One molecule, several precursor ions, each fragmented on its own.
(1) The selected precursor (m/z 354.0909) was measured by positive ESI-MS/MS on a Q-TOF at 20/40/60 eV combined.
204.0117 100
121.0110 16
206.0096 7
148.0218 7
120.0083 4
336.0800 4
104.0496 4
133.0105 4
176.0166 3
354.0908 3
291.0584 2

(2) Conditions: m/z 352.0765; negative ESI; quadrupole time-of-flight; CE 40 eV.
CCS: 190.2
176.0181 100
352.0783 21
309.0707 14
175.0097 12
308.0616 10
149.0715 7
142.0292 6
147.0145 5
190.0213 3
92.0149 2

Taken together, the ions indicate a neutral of 353.0836 from 354.0909 as [M+H]+, 353.0838 from 352.0765 as [M-H]-.
1. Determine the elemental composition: C18H15N3O3S
2. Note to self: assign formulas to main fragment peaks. from the [M+H]+ precursor, 336.0800 C18H14N3O2S+, 204.0117 C10H6NO2S+, 148.0218 C8H6NS+, 120.0083 C6H2NO2+, 104.0496 C7H6N+
3. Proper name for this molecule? N-[4-(carbamoylmethyl)phenyl]-2-oxo-6-(thiophen-2-yl)-1,2-dihydropyridine-3-carboxamide
4. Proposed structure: NC(=O)Cc1ccc(NC(=O)c2ccc(-c3cccs3)[nH]c2=O)cc1
